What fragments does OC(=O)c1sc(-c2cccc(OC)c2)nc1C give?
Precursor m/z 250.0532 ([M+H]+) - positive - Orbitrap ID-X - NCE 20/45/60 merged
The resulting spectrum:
mass	I(rel)	assignment
250.0530	999	C12H12NO3S+
235.0296	111	C11H9NO3S+
207.0348	401	C10H9NO2S+
206.0633	74	C11H12NOS+
191.0399	92	C10H9NOS+
163.0450	194	C9H9NS+
118.0651	90
69.9871	87
